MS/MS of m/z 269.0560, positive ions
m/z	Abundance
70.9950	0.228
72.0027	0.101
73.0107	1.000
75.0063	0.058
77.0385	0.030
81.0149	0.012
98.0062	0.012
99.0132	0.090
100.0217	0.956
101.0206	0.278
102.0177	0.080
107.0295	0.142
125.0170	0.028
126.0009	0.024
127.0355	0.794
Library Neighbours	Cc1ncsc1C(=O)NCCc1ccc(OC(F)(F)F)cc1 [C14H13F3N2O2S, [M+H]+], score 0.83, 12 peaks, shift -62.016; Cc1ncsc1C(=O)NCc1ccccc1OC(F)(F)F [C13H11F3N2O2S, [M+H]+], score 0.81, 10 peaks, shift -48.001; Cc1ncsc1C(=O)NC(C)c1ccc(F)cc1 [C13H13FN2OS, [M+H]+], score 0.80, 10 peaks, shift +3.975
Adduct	[M+H]+
Formula	C12H10F2N2OS
Fragments	127.0355 C7H5F2+; 107.0295 C7H4F+; 100.0217 C4H6NS+
Smiles	Cc1ncsc1C(=O)NCc1cc(F)cc(F)c1
Instrument	Bruker timsTOF Pro 2
Collision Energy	60 eV
Ccs	164.7
